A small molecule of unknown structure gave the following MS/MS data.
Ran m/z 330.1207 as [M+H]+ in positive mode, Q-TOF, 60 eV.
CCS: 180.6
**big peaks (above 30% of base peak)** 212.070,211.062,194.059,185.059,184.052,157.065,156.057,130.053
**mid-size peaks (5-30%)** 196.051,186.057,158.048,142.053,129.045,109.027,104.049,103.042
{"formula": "C15H15N5O4", "smiles": "CCC(O)Cn1cnc2c(cnn2-c2ccc([N+](=O)[O-])cc2)c1=O"}
